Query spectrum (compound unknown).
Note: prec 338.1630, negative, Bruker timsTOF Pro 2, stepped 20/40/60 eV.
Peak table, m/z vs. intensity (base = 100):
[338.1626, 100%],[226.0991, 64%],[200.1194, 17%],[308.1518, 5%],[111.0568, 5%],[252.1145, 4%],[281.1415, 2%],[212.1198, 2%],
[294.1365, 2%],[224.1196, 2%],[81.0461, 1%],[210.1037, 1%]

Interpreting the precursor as [M-H]- gives M = 338.1630 + 1.0073, i.e. 339.1703 Da.
At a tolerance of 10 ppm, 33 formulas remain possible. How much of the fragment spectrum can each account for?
C10H23ClFN9O +1.4 ppm, 97%
C9H23FN9O2P +1.9 ppm, 100%
C18H21N5O2 +2.2 ppm, 100%
C10H25N7O4S +4.1 ppm, 100%
C11H26N5O5P +9.2 ppm, 96%
Equal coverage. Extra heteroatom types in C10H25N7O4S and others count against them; C18H21N5O2 stands (+2.2 ppm, RDBE 11).
Diagnostic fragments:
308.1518 C17H18N5O-, loss of formaldehyde (CH2O)
226.0991 C13H12N3O-, loss of C5H8N2O
200.1194 C12H14N3-, loss of C6H6N2O2
111.0568 C5H7N2O-, loss of C13H13N3O
Possible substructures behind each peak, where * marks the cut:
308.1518 *Cn1cc(C(=O)Nc2cc(-c3cc(C)c(C)cc3C)n[nH]2)cn1
226.0991 *C(=O)Nc1cc(-c2cc(C)c(C)cc2C)n[nH]1
200.1194 *Nc1cc(-c2cc(C)c(C)cc2C)n[nH]1
111.0568 *c1cnn(CCO)c1
Taken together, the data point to 1-(2-hydroxyethyl)-N-[3-(2,4,5-trimethylphenyl)-1H-pyrazol-5-yl]-1H-pyrazole-4-carboxamide (C18H21N5O2; Cc1cc(C)c(-c2cc(NC(=O)c3cnn(CCO)c3)[nH]n2)cc1C).
